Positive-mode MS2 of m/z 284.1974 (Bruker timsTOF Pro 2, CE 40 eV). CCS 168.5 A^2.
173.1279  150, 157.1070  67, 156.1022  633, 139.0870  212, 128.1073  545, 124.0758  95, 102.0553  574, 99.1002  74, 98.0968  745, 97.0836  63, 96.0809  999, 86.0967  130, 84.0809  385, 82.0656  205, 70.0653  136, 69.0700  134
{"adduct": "[M+H]+", "neutral_mass": "283.1896", "candidate_formulas": "C14H25N3O3 (+1.9 ppm), C9H26ClN7O (+4.9 ppm), C8H26N7O2P (+5.5 ppm); 8 CHNOPSFCl formulas within 10 ppm", "formula": "C14H25N3O3", "precursor_ion": "C14H26N3O3+", "fragments": "156.1022 C8H14NO2+, 98.0968 C6H12N+, 96.0809 C6H10N+", "groups": "amide, methoxy, urea, piperidine", "smiles": "C1CCC(NC(=O)NC2CCN(C(=O)COC)CC2)C1", "name": "3-cyclopentyl-1-[1-(2-methoxyacetyl)piperidin-4-yl]urea"}
